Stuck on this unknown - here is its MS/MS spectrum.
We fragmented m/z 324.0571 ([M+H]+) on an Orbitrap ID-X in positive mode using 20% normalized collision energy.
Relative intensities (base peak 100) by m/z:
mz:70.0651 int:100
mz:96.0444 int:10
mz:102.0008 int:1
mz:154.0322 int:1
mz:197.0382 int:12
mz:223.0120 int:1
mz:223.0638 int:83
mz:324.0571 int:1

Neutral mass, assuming [M+H]+: 324.0571 - 1.0073 = 323.0498 Da.
Formula: C14H14ClN3O2S, +0.9 ppm, RDBE 9 (one of 43 candidates at 5 ppm).
How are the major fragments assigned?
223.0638 C11H12ClN2O+, loss of C3H3NOS
197.0382 C8H9N2O2S+, loss of C6H6ClN
96.0444 C5H6NO+, loss of C9H9ClN2OS
70.0651 C4H8N+, loss of C10H7ClN2O2S; pyrrolinium (proline/pyrrolidine immonium)
Candidate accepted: O=C(Nc1ccccc1Cl)N1CCC(Oc2nccs2)C1, C14H14ClN3O2S.
